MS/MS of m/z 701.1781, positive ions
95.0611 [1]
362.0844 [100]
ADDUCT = [2M+Na]+
NEUTRAL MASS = 339.0943
FORMULA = C14H12F3N5O2
SMILES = Cn1ccnc1Cn1c(=O)c2ccc(C(F)(F)F)nc2n(C)c1=O
INSTRUMENT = Bruker timsTOF Pro 2
COLLISION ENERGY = 60 eV
CCS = 247.2
